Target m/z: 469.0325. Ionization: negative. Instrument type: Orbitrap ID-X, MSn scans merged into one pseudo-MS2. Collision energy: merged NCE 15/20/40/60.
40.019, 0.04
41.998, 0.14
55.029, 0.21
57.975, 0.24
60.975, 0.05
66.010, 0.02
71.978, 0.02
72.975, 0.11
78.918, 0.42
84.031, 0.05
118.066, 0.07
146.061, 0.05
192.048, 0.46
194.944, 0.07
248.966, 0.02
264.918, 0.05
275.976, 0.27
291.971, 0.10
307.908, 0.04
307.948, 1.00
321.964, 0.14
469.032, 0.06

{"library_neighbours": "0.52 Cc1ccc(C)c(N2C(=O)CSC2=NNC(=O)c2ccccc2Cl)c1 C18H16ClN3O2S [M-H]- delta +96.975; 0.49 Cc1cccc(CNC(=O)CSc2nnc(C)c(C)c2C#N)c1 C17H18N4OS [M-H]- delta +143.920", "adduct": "[M-H]-", "formula": "C21H19BrN4O2S", "fragments": "321.964 C12H9BrN3OS-; 307.948 C11H7BrN3OS-; 275.976 C11H7BrN3O-; 78.918 Br-; 57.975 CNS-", "groups": "amide, thioether, benzene ring, furan, aryl bromide", "smiles": "CC(NC(=O)CSc1nnc(-c2cc3cc(Br)ccc3o2)n1C)c1ccccc1"}
